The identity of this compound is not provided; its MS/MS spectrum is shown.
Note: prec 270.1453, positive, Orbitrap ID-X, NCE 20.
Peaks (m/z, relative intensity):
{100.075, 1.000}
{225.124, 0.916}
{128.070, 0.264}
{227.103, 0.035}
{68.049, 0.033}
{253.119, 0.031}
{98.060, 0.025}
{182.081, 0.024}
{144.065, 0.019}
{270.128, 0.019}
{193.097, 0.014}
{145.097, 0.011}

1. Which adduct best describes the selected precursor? [M+H]+
2. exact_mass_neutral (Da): 269.1376
3. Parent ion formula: C12H20N3O4+
4. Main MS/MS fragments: 225.124 C11H17N2O3+; 128.070 C6H10NO2+; 100.075 C5H10NO+
5. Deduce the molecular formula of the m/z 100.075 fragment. C5H10NO+
6. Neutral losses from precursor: CH3NO (formamide (or NH3 + CO)) to 225.124
7. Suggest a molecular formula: C12H19N3O4
8. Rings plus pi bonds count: 5
9. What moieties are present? amide; lactam; methoxy; pyrrolidine
10. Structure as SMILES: O=C(C1CC(=O)N(C)C1)N1CC(OC)CC1C(N)=O
